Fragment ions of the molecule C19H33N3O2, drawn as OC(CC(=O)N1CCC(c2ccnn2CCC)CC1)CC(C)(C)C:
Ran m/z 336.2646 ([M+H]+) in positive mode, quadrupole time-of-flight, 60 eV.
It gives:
[81.0453,60%]
[84.0816,52%]
[95.0608,49%]
[107.0610,48%]
[123.0925,45%]
[135.0928,100%]
[150.1037,69%]
[152.1193,65%]
CCS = 194.3
